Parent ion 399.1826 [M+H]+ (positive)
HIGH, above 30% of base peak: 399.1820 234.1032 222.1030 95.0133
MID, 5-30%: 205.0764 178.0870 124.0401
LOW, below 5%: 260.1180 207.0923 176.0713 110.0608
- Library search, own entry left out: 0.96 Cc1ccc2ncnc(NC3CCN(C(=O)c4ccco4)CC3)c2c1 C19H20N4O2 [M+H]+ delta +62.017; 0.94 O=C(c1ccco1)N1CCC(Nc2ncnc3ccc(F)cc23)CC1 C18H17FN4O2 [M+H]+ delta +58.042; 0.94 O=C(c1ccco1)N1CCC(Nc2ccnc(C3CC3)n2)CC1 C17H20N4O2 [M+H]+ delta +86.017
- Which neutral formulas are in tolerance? C15H24FN8O2P (+2.4 ppm), C16H26F4N4OS (-2.6 ppm), C24H22N4O2 (+2.6 ppm), C18H29F3O4S (+3.7 ppm), C16H23FN6O5 (+9.9 ppm); 108 CHNOPSFCl formulas within 10 ppm
- Determine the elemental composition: C24H22N4O2
- How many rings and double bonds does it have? 16
- Connectivity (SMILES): O=C(c1ccco1)N1CCC(Nc2nc(-c3ccccc3)nc3ccccc23)CC1
- Name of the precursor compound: N-[1-(furan-2-carbonyl)piperidin-4-yl]-2-phenylquinazolin-4-amine
- MS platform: Bruker timsTOF Pro 2
- CE: 40 eV
- Collision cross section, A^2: 197.7
